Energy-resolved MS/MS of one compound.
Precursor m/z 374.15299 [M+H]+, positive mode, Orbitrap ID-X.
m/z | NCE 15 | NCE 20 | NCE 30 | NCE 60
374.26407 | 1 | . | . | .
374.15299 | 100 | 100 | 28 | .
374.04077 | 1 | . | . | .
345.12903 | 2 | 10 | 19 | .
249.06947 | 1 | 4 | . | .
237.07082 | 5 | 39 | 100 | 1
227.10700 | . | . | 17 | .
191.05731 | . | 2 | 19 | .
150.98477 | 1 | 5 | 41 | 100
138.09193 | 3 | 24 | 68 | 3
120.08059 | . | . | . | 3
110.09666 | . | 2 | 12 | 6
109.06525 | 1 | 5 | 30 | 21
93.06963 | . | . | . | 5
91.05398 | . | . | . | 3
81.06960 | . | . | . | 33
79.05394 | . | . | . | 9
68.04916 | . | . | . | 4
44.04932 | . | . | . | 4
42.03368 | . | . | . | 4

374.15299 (C19H24N3O3S+) rules the low-energy spectrum, and 150.98477 (C7H3O2S+) rules the high-energy one.
FRAGMENTS: 345.12903 C18H21N2O3S+; 150.98477 C7H3O2S+; 138.09193 C8H12NO+; 110.09666 C7H12N+; 109.06525 C7H9O+; 81.06960 C6H9+
FORMULA: C19H23N3O3S
SMILES: O=C(c1cc2occc2s1)N1CCN(C(=O)C2CC23CCNCC3)CC1
